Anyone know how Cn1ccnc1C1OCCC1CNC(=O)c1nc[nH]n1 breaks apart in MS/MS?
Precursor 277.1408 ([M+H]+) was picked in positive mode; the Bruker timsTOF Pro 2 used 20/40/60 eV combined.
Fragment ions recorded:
	277.1417/100 "C12H17N6O2+"
	153.1030/71 "C8H13N2O+"
	208.1087/51 "C10H14N3O2+"
	165.1028/38 "C9H13N2O+"
	96.0200/38 "C3H2N3O+"
	135.0922/29 "C8H11N2+"
	133.0765/20 "C8H9N2+"
	134.0841/19 "C8H10N2+"
	123.0922/15 "C7H11N2+"
	107.0609/15 "C6H7N2+"
	147.0923/15 "C9H11N2+"
	122.0844/13 "C7H10N2+"
	121.0765/11 "C7H9N2+"
	95.0611/10 "C5H7N2+"
	190.0984/10 "C10H12N3O+"
	120.0687/7 "C7H8N2+"
	83.0500/6 "C5H7O+"
	119.0610/5 "C7H7N2+"
